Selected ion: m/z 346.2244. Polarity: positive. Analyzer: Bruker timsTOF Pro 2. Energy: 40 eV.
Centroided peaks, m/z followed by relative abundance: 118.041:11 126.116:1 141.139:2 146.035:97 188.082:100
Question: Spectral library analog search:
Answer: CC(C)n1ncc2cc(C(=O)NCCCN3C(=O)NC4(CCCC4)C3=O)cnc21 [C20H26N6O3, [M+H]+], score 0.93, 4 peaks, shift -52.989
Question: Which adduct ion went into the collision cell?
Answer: [M+H]+
Question: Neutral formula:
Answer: C18H27N5O2
Question: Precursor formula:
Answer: C18H28N5O2+
Question: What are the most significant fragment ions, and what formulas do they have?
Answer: 188.082 C10H10N3O+; 146.035 C7H4N3O+; 118.041 C6H4N3+
Question: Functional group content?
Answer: amide; alcohol; tertiary amine; pyridine; piperazine; pyrazole
Question: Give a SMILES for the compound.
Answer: CC(O)CN1CCN(C(=O)c2cnc3c(cnn3C(C)C)c2)C(C)C1
